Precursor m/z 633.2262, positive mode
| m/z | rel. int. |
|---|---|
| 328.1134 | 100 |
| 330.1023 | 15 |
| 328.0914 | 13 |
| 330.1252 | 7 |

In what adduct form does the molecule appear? [2M+Na]+
Mass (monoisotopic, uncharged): 305.1198
Which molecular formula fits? C15H19N3O2S
Instrument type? Bruker timsTOF Pro 2
Which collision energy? 40 eV
Collision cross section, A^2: 247.9
